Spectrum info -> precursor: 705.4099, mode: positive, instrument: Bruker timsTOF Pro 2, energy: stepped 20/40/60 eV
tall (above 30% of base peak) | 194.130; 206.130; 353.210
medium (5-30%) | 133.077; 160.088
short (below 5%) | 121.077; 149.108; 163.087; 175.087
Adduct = [2M+H]+
Formula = C19H24N6O
Precursor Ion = C38H49N12O2+
Smiles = Cc1cc(C)c(C#N)c(NCC2CCC(=O)N(C)C2c2cnn(C)c2)n1
